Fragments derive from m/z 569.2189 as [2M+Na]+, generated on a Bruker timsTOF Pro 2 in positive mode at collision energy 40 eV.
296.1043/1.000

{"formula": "C11H19N3O3S"}
